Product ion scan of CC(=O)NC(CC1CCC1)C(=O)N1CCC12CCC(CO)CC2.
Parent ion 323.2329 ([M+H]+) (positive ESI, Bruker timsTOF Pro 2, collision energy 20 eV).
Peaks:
abundant (over 30%): 140.1074,156.1389,168.1024 | less abundant (5 to 30%): 98.0971,121.1018,139.1121,323.2328 | low abundance (up to 5%): 281.2235
